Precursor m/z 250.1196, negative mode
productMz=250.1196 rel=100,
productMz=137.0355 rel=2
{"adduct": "[M-H]-", "formula": "C12H17N3O3", "precursor_ion": "C12H16N3O3-", "smiles": "CC(C)CC(N)C(=O)Nc1ccc([N+](=O)[O-])cc1", "instrument": "Orbitrap ID-X", "collision_energy": "NCE 20"}
